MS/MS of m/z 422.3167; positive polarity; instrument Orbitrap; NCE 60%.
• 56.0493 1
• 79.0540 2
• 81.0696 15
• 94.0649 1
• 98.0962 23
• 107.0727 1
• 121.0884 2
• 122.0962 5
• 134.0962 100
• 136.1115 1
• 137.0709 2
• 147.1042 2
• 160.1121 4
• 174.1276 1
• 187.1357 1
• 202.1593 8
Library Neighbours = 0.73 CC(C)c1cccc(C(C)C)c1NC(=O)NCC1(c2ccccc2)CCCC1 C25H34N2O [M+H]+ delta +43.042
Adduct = [M+H]+
Formula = C27H39N3O
Rdbe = 10
Class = Benzene and substituted derivatives / N-phenylureas
Smiles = CC(C)c1cccc(C(C)C)c1NC(=O)NCC1(c2ccc(N(C)C)cc2)CCCC1
Name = Nevanimibe
